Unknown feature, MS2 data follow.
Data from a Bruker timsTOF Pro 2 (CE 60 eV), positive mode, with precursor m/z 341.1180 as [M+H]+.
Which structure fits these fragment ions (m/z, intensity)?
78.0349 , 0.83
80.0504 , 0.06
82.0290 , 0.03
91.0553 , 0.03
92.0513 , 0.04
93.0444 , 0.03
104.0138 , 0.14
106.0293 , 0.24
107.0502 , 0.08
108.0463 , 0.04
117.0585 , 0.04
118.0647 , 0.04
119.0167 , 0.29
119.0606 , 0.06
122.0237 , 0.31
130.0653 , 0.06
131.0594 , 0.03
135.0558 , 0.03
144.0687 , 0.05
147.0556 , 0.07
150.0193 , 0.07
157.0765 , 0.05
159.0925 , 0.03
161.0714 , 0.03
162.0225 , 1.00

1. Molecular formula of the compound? C15H20N2O5S
2. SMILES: CCCCN(C(=O)c1ccc(C(=O)O)nc1)C1CCS(=O)(=O)C1
